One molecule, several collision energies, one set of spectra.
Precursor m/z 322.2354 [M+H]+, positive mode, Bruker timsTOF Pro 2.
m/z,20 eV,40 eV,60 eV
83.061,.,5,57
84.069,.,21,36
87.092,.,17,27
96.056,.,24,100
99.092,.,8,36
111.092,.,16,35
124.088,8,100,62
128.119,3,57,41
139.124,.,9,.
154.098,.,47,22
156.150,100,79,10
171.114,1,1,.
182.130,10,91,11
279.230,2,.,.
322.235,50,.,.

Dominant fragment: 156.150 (C8H18N3+) at low energy, 96.056 (C4H6N3+) at high energy.
1. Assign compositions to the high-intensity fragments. 182.130 C9H16N3O+; 156.150 C8H18N3+; 154.098 C7H12N3O+; 128.119 C6H14N3+; 124.088 C6H10N3+; 111.092 C6H11N2+; 99.092 C5H11N2+; 96.056 C4H6N3+
2. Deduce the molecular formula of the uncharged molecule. C15H27N7O
3. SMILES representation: CCn1nc(C)c(CNC(=O)N2CCC(N3CCNCC3)C2)n1
